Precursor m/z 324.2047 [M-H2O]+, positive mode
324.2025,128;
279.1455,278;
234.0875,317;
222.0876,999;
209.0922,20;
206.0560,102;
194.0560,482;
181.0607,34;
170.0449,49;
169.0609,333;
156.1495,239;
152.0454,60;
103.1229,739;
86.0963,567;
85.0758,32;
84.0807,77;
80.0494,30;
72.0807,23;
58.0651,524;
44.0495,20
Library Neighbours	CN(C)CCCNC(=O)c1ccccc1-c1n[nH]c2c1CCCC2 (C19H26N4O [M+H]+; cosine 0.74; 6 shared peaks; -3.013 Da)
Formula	C18H26N6O
Precursor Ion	C18H24N6+
Groups	amide, pyrrolidine, imidazole, pyrimidine
Smiles	Cn1cnc2c(N3CCCC3C(=O)NCC3CCCCC3)ncnc21
Instrument	Orbitrap ID-X
Collision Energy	NCE 20/30/60 merged
